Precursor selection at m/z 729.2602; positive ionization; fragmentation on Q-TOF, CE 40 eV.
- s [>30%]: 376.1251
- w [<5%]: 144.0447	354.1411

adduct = [2M+Na]+
neutral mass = 353.1351
formula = C17H18F3N3O2
fragments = 144.0447 C9H6NO+
rdbe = 9
name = N-[1-acetyl-6-(trifluoromethyl)piperidin-3-yl]-1H-indole-5-carboxamide
smiles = CC(=O)N1CC(NC(=O)c2ccc3[nH]ccc3c2)CCC1C(F)(F)F
